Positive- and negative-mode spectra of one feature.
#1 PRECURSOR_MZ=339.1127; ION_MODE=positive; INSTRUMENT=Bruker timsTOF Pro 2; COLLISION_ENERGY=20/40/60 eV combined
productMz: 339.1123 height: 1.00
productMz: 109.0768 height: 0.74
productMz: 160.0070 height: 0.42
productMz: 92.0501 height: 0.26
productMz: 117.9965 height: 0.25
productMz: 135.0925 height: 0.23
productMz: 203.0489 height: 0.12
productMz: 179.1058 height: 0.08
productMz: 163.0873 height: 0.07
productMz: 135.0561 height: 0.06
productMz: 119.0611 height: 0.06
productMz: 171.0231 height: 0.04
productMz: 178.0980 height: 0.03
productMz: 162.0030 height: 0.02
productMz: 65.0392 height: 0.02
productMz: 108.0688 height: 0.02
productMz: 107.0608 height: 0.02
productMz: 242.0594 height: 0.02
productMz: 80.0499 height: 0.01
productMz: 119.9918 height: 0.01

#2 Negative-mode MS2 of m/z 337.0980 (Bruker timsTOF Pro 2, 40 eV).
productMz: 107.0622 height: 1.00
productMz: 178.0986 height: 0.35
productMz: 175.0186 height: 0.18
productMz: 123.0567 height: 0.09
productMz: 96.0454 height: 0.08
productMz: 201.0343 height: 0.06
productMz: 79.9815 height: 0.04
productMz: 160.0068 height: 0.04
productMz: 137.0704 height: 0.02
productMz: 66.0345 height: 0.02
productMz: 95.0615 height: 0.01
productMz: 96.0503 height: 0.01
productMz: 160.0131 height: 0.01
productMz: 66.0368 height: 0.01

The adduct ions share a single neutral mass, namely 338.1054 from 339.1127 as [M+H]+, 338.1053 from 337.0980 as [M-H]-.
1. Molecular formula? C14H18N4O4S
2. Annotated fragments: from the [M+H]+ precursor, 160.0070 C5H6NO3S+; 135.0925 C8H11N2+; 117.9965 C3H4NO2S+; 109.0768 C6H9N2+; 92.0501 C6H6N+
3. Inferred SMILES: Cc1cccc(NC(=O)C(C)NS(=O)(=O)c2c(C)noc2C)n1
